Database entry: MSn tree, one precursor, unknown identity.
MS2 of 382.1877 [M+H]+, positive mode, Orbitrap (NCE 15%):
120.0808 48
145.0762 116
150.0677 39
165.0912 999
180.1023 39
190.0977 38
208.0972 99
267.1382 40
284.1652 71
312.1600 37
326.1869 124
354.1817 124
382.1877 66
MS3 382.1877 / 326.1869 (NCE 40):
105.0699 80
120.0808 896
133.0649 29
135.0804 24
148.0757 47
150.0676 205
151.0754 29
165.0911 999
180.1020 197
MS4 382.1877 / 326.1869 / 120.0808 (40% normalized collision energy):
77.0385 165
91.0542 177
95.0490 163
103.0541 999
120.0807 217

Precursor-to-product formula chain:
C20H24N5O3+, minus CN2O gives C19H24N3O2+, minus C11H14N2O2 gives C8H10N+
Elemental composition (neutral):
C20H23N5O3
2D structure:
n1nncn1C(Cc1ccccc1)C(=O)NCCc1ccc(OC)c(OC)c1
